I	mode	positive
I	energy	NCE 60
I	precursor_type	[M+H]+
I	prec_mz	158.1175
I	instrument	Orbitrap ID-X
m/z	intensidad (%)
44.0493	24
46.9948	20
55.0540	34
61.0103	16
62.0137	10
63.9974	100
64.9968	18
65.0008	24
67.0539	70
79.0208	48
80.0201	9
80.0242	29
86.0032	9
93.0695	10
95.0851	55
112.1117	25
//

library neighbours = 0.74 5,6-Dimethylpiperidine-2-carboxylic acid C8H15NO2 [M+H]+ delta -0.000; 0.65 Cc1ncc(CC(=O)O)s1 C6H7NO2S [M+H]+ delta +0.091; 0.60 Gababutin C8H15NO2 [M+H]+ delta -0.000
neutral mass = 157.1103
candidate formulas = C8H15NO2 (-0.4 ppm)
formula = C8H15NO2
fragments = 112.1117 C7H14N+; 95.0851 C7H11+; 67.0539 C5H7+; 55.0540 C4H7+; 44.0493 C2H6N+
class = Carboxylic acids and derivatives
name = 1-Amino-2-methylcyclohexanecarboxylic acid
smiles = CC1CCCCC1(N)C(=O)O
